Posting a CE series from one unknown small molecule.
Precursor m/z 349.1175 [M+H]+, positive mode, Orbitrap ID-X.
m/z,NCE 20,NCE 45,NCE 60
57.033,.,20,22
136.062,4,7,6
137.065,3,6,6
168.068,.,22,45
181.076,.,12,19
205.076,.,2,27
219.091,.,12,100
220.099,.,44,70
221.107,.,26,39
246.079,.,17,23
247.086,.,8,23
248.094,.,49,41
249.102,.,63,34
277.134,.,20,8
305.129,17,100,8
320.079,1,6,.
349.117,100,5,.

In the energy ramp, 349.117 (C20H17N2O4+) starts as the base peak and 219.091 (C15H11N2+) ends as it.
fragments	305.129 C19H17N2O2+, 277.134 C18H17N2O+, 249.102 C16H13N2O+, 248.094 C16H12N2O+, 247.086 C16H11N2O+, 246.079 C16H10N2O+, 221.107 C15H13N2+, 220.099 C15H12N2+
formula	C20H16N2O4
np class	Alkaloids / Tryptophan alkaloids
smiles	CCC1(O)C(=O)OCc2c1cc1n(c2=O)Cc2cc3ccccc3nc2-1
name	camptothecin
